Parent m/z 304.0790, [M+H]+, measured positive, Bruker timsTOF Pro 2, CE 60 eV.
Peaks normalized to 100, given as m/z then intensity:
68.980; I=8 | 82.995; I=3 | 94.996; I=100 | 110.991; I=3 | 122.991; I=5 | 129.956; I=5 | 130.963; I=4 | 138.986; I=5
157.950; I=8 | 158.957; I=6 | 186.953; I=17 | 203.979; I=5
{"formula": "C11H17N3O3S2", "smiles": "Cc1sc(C(=O)N(C)C2CCNC2)cc1S(N)(=O)=O"}
